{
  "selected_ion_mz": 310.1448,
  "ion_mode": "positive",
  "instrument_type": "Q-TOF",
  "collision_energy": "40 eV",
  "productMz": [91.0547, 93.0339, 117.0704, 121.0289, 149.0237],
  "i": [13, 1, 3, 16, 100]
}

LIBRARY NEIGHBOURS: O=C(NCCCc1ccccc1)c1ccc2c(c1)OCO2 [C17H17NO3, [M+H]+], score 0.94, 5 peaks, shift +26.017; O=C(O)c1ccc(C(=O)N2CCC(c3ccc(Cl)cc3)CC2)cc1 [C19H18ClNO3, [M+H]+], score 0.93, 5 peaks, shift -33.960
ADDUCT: [M+H]+
CANDIDATE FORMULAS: C19H19NO3 (+3.3 ppm), C9H17F2N7O3 (+4.6 ppm), C14H25F2NS2 (-6.9 ppm); 30 CHNOPSFCl formulas within 10 ppm
FORMULA: C19H19NO3
FRAGMENTS: 149.0237 C8H5O3+; 121.0289 C7H5O2+; 91.0547 C7H7+
NAME: 4-(3-phenylpiperidine-1-carbonyl)benzoic acid
SMILES: O=C(O)c1ccc(C(=O)N2CCCC(c3ccccc3)C2)cc1
